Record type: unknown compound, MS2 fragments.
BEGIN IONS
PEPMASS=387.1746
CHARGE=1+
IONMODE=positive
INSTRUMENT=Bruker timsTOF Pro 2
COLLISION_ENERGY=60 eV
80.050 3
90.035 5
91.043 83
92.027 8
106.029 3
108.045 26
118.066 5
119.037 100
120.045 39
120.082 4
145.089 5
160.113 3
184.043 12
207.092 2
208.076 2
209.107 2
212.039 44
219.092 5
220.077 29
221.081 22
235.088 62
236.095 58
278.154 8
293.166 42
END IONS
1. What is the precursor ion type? [M+H]+
2. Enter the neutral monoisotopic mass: 386.1664
3. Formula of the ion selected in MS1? C21H27N2O3S+
4. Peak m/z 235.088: C15H11N2O+
5. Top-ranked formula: C21H26N2O3S
6. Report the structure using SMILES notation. CC(C)(C)C1CN(C(=O)c2cccc(NS(=O)(=O)CC)c2)c2ccccc21
